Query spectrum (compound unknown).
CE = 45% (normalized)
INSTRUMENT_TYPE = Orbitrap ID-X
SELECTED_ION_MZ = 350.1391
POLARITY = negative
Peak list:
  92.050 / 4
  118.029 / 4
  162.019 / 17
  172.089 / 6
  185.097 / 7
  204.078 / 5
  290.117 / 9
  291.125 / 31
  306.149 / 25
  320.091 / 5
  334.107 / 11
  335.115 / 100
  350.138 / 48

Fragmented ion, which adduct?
[M-H]-
Fragmentation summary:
335.115 C20H17NO4-, 334.107 C20H16NO4-, 306.149 C20H20NO2-, 291.125 C19H17NO2-, 290.117 C19H16NO2-, 185.097 C13H13O-, 172.089 C12H12O-, 162.019 C8H4NO3-
Which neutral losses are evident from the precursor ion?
CH3 (a methyl radical) to 335.115, CO2 (carbon dioxide) to 306.149
Write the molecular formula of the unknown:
C21H21NO4
Count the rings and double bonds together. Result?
12
Into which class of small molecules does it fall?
Anilides
What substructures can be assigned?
carboxylic acid; amide; ketone; benzene ring
2D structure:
CC1(C)C(=O)C(C)(C)c2cc(C(=O)Nc3ccc(C(=O)O)cc3)ccc21
